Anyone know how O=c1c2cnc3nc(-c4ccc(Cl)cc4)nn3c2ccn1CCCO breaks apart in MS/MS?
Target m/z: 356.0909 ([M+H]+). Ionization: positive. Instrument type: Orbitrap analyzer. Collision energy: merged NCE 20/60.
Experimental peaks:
mass = 356.091, 298.049, 164.046, 118.040, 146.035, 262.072
relative abundance = 1000, 822, 333, 134, 78, 21
